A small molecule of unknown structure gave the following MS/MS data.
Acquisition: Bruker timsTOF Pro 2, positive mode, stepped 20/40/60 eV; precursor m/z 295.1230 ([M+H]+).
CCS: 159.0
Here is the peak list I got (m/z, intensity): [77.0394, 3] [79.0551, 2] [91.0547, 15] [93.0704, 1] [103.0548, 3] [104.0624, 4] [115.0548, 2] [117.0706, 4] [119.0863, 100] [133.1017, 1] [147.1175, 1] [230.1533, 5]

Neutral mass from [M+H]+: 295.1230 - 1.0073 = 294.1157 Da.
31 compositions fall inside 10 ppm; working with C13H18N4O2S (+2.3 ppm; RDBE 7).
Candidate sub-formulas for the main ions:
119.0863 C9H11+, loss of C4H8N4O2S
117.0706 C9H9+, loss of C4H10N4O2S
104.0624 C8H8+, loss of C5H11N4O2S
91.0547 C7H7+, loss of C6H12N4O2S; benzyl/tropylium
77.0394 C6H5+, loss of C7H14N4O2S; phenyl
Fragment-to-structure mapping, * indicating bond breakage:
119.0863 *Cc1ccc(C)c(C)c1
117.0706 *Cc1ccc(C)c(C)c1
104.0624 *c1ccc(C)c(C)c1
This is 5-{1-[(3,4-dimethylphenyl)methanesulfonyl]ethyl}-1-methyl-1H-1,2,3,4-tetrazole (C13H18N4O2S): Cc1ccc(CS(=O)(=O)C(C)c2nnnn2C)cc1C
